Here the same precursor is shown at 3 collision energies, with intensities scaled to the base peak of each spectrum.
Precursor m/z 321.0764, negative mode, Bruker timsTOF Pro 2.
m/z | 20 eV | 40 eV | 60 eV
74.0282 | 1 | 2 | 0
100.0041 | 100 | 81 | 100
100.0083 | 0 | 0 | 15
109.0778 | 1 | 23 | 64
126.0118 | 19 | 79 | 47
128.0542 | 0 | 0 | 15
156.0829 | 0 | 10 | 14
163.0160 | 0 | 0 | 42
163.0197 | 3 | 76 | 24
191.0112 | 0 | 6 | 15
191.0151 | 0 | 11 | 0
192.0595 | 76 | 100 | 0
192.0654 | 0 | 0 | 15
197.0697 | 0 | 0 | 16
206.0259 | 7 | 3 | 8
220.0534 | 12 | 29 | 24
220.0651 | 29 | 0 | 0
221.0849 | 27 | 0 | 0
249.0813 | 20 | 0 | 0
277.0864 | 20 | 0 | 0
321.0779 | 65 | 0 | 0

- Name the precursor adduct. [M-H]-
- Key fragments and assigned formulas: 277.0864 C13H14ClN4O-; 220.0651 C11H11ClN3-; 191.0112 C8H4ClN4-; 100.0041 C3H2NO3-
- Formula: C14H15ClN4O3
- Proposed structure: CCCc1c(C(=O)NCC(=O)O)nnn1-c1cccc(Cl)c1
